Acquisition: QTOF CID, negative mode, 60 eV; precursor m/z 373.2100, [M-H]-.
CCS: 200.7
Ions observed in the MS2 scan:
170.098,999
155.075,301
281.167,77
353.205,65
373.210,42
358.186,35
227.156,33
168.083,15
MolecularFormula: C22H28F2N2O
Any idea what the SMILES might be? CCc1cccc2c(C3CCN(C(=O)C4CCC(F)(F)CC4)CC3)c[nH]c12
